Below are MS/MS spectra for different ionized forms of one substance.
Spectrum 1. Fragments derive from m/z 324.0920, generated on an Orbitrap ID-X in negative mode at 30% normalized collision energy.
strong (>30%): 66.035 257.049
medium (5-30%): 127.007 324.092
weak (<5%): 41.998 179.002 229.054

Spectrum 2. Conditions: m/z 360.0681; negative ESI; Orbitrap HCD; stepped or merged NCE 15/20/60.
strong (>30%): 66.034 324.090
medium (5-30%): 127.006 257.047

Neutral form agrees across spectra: 325.0993 from 324.0920 as [M-H]-, 325.0987 from 360.0681 as [M+Cl]-.
Formula	C18H16ClN3O
Fragments	from the [M-H]- precursor, 257.049 C14H10ClN2O-; 127.007 C5H4ClN2-; 66.035 C4H4N-; 41.998 CNO-
Smiles	O=C(CC(c1ccccc1)n1cccc1)Nc1ccc(Cl)cn1
